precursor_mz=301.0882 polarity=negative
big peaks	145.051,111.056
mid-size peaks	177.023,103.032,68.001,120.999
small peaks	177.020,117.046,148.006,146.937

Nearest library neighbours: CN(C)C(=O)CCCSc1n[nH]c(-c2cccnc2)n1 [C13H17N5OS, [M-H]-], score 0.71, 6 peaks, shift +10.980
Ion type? [M-H]-
Computed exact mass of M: 302.0950
Candidate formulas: C11H23ClO5S (0.0 ppm), C13H14N6OS (+1.6 ppm), C15H14F4O2 (+8.2 ppm); 55 CHNOPSFCl formulas within 10 ppm
Formula: C13H14N6OS
Q: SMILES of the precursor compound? CC(C)c1nc(CSc2n[nH]c(-c3cccnc3)n2)no1
So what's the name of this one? 3-[3-({[5-(propan-2-yl)-1,2,4-oxadiazol-3-yl]methyl}sulfanyl)-1H-1,2,4-triazol-5-yl]pyridine
Which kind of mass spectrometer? Bruker timsTOF Pro 2
CE: 60 eV
Collision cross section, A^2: 174.9
